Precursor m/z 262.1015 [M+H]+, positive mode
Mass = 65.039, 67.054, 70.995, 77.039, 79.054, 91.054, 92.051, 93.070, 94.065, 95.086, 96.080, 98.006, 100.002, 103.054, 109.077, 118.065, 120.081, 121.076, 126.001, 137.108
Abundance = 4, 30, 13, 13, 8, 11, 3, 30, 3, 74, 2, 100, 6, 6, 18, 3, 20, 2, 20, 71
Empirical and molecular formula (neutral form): C13H15N3OS
What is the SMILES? n1c(C2CCCC3CC32)noc1Cc1cscn1
Instrument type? Bruker timsTOF Pro 2
Energy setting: 40 eV
Collision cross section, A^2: 160.5
